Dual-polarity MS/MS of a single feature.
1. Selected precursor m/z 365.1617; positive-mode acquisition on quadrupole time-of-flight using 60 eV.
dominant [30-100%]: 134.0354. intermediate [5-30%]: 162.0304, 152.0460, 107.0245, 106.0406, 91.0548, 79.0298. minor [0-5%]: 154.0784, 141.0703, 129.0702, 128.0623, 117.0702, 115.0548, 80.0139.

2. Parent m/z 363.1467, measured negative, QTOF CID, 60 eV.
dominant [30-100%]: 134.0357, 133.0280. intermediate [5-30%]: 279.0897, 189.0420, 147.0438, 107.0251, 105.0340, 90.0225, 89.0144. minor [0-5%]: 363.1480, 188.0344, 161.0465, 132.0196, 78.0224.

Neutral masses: 364.1544 from 365.1617 as [M+H]+, 364.1540 from 363.1467 as [M-H]-.
FORMULA: C20H20N4O3
FRAGMENTS: from the [M-H]- precursor, 279.0897 C15H11N4O2-; 189.0420 C8H5N4O2-; 134.0357 C6H4N3O-; 133.0280 C8H5O2-; 105.0340 C7H5O-
SMILES: O=c1[nH]c2ccc(C(=O)N3CC(c4ccccc4)C4COCCC43)nc2[nH]1
